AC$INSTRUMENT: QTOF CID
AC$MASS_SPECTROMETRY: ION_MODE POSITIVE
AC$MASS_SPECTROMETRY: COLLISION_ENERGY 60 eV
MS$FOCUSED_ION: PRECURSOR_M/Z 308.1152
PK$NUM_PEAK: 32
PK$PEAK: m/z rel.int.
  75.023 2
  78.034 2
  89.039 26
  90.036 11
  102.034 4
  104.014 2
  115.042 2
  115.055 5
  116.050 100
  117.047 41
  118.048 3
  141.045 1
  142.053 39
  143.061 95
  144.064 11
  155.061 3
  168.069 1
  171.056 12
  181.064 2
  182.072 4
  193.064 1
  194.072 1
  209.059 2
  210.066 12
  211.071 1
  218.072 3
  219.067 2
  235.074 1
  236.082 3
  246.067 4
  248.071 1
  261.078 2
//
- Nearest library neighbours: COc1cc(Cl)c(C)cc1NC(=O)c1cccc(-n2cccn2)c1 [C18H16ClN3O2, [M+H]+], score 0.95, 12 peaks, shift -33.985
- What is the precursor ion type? [M+H]+
- Formula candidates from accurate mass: C15H18ClN3O2 (-2.7 ppm), C16H13N5O2 (+3.3 ppm), C7H19ClFN5O5 (+6.7 ppm), C21H13N3 (-9.8 ppm); 40 CHNOPSFCl formulas within 10 ppm
- Molecular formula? C16H13N5O2
- Structure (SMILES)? NC(=O)c1cccc(NC(=O)c2cccc(-n3cccn3)c2)n1
